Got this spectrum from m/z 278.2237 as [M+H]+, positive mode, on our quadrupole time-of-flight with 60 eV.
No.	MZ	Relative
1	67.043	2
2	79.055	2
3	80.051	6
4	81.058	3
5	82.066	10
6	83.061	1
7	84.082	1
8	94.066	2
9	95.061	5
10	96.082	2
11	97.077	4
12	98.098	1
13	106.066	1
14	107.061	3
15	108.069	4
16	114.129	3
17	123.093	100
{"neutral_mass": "277.2154", "formula": "C16H27N3O", "rdbe": "5", "smiles": "C1CCC(CC)CN1C(=O)CC(C)c1c(C)n[nH]c1C", "name": "3-(3,5-dimethyl-1H-pyrazol-4-yl)-1-(3-ethylpiperidin-1-yl)butan-1-one"}
